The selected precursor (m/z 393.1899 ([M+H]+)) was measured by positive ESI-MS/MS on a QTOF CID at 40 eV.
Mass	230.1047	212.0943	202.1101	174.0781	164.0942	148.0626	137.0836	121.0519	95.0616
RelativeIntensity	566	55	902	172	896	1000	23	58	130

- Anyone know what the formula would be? C18H20N10O
- Index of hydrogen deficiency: 14
- Annotated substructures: piperidine
- Deduced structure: CN(C)c1cnc(-c2noc(C3CCN(c4ccc5nncn5n4)CC3)n2)cn1
